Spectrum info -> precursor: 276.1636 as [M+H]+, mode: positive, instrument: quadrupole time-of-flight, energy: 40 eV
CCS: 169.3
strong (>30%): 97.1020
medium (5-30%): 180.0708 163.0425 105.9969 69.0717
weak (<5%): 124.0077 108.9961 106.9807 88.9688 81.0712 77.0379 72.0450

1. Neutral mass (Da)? 275.1555
2. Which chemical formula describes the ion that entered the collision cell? C13H26NO3S+
3. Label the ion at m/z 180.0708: C6H14NO3S+
4. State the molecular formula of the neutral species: C13H25NO3S
5. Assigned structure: CC(C)CS(=O)(=O)CC(=O)NC1CCC(C)CC1
